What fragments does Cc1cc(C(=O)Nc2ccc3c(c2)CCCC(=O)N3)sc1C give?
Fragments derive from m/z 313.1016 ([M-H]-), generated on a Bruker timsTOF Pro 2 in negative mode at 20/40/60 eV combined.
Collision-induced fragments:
313.101(100) <C17H17N2O2S->, 201.067(78) <C11H9N2O2->, 159.057(34) <C9H7N2O->, 157.041(12) <C9H5N2O->, 111.028(46) <C6H7S->, 96.004(4) <C5H4S->, 70.997(5)
CCS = 185.2
